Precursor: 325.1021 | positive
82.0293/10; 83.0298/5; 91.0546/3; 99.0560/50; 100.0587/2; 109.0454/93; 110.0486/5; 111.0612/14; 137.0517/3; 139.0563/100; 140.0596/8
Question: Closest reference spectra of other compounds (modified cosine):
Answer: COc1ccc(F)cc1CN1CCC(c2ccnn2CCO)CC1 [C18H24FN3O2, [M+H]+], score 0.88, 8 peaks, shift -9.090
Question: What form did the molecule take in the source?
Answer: [M+H]+
Question: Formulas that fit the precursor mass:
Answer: C15H17FN2O3S (+1.3 ppm), C10H12F4N6O2 (-3.0 ppm), C12H19Cl2FN4O (+8.7 ppm), C20H17ClO2 (+9.6 ppm); 74 CHNOPSFCl formulas within 10 ppm
Question: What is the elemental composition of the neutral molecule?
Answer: C15H17FN2O3S
Question: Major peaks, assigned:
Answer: 139.0563 C8H8FO+, 109.0454 C7H6F+, 99.0560 C4H7N2O+
Question: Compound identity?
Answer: 2-{[(5-fluoro-2-methoxyphenyl)methyl]sulfanyl}-N-(3-methyl-1,2-oxazol-5-yl)propanamide
Question: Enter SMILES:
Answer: COc1ccc(F)cc1CSC(C)C(=O)Nc1cc(C)no1
Question: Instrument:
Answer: Bruker timsTOF Pro 2
Question: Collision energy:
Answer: 40 eV
Question: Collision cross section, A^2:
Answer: 166.2
